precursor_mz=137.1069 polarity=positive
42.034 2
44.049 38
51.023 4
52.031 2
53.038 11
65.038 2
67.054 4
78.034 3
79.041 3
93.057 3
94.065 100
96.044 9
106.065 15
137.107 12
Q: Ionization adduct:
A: [M+H]+
Q: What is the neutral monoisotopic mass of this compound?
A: 136.1000
Q: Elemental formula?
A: C8H12N2
Q: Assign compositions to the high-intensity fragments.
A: 106.065 C7H8N+; 94.065 C6H8N+; 79.041 C5H5N+; 78.034 C5H4N+; 44.049 C2H6N+
Q: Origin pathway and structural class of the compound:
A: Alkaloids > Nicotinic acid alkaloids > Pyridine alkaloids
Q: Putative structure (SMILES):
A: CNCCc1ccccn1
Q: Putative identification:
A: betahistine
Q: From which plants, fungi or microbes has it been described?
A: Caenorhabditis elegans
Q: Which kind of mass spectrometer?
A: Orbitrap ID-X, MSn scans merged into one pseudo-MS2
Q: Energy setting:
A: merged NCE 20/30/40/60
